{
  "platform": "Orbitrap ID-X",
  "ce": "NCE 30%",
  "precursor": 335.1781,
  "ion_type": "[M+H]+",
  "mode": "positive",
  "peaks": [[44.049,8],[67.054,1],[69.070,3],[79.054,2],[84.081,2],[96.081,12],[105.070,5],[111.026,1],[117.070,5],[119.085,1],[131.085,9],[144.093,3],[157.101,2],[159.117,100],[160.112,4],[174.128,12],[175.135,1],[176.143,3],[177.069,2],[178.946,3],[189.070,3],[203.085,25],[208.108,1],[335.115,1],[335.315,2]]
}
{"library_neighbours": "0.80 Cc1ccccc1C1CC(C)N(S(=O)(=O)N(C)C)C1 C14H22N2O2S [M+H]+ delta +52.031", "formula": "C18H26N2O2S", "precursor_ion": "C18H27N2O2S+", "fragments": "203.085 C8H15N2O2S+; 159.117 C12H15+; 96.081 C6H10N+", "smiles": "c1(C)ccccc1C1CC(C)N(S(=O)(=O)CC(C)(C)CC#N)C1"}
